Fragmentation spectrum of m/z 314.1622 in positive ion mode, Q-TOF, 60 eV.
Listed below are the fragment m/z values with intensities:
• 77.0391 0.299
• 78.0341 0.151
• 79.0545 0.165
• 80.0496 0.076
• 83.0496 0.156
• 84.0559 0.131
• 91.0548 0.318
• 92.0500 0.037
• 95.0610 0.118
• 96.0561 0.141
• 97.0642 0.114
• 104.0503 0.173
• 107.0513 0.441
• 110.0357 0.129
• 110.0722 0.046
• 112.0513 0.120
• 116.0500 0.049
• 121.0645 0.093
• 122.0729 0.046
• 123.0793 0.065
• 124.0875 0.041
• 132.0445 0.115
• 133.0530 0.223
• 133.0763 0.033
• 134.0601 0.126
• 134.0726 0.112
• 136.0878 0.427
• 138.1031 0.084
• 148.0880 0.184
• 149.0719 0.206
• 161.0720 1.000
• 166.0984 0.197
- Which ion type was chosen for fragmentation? [M+H]+
- Proposed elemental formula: C16H19N5O2
- Fragmentation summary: 166.0984 C8H12N3O+; 161.0720 C9H9N2O+; 149.0719 C8H9N2O+; 148.0880 C8H10N3+; 136.0878 C7H10N3+; 133.0530 C6H5N4+; 104.0503 C7H6N+; 77.0391 C6H5+
- Which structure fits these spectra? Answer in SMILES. Cc1ccc2oc(NCC3CCOC3c3nnc(C)[nH]3)nc2c1
